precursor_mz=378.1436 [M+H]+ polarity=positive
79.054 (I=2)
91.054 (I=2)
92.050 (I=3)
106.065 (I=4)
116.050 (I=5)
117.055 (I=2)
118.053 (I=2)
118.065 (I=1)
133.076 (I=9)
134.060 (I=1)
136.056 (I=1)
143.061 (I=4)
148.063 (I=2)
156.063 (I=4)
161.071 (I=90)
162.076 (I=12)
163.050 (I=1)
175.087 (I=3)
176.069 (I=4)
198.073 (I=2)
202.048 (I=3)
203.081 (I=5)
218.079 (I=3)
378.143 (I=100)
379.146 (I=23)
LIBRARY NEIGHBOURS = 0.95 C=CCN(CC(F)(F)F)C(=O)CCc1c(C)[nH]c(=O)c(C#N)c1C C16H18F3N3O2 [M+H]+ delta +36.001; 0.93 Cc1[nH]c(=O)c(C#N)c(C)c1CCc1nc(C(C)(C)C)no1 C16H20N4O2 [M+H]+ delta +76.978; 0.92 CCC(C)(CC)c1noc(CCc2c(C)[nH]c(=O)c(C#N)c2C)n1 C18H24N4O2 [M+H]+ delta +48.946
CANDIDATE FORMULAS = C14H29Cl2NO6 (-2.3 ppm), C15H24ClN3O6 (+2.5 ppm), C19H18F3N3O2 (+3.2 ppm), C24H21ClFN (+4.4 ppm), C15H27Cl2F2NO3 (+7.2 ppm); 104 CHNOPSFCl formulas within 10 ppm
FORMULA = C19H18F3N3O2
FRAGMENTS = 218.079 C10H11F3NO+; 203.081 C11H11N2O2+; 176.069 C8H9F3N+; 161.071 C9H9N2O+; 143.061 C9H7N2+; 133.076 C8H9N2+; 116.050 C8H6N+; 106.065 C7H8N+
SMILES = Cc1[nH]c(=O)c(C#N)c(C)c1CCC(=O)N(CC(F)F)c1ccccc1F
INSTRUMENT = Bruker timsTOF Pro 2
COLLISION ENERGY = 20/40/60 eV combined
CCS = 180.2
